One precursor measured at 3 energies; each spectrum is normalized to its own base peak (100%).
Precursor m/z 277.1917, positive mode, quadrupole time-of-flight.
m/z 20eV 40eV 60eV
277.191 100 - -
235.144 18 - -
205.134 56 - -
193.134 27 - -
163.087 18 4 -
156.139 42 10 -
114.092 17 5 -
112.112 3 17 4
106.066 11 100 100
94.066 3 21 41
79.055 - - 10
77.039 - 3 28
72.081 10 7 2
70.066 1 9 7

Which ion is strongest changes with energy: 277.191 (C16H25N2O2+) at the low end, 106.066 (C7H8N+) at the high end.
Which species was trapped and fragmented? [M+H]+. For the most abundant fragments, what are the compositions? 235.144 C13H19N2O2+, 205.134 C12H17N2O+, 193.134 C11H17N2O+, 163.087 C9H11N2O+, 156.139 C9H18NO+, 114.092 C6H12NO+, 112.112 C7H14N+, 106.066 C7H8N+. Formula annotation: C16H24N2O2. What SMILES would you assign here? N(CC(=O)Nc1ccccc1)(C(C)C)C1CCOCC1.
